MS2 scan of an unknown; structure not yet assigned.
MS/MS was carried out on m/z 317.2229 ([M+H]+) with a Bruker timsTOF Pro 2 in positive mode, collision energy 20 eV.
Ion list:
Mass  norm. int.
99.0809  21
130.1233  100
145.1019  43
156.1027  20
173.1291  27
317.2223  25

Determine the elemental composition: C19H28N2O2
Can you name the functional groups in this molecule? urea; benzene ring
What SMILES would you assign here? CN(CC1CCOCC1)C(=O)NC1CCCCc2ccccc21
What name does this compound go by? 3-methyl-3-[(oxan-4-yl)methyl]-1-{6,7,8,9-tetrahydro-5H-benzo[7]annulen-5-yl}urea
